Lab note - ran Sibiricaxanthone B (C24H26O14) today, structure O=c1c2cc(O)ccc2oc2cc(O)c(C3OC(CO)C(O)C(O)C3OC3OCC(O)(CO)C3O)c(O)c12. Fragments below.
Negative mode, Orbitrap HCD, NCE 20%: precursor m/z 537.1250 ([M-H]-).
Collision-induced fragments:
strong (>30%): 537.1251 [C24H25O14-]
medium (5-30%): 267.0292 [C15H7O5-] 387.0714 [C19H15O9-]
weak (<5%): 315.0500 [C16H11O7-] 285.0391 [C15H9O6-] 405.0811 [C19H17O10-]
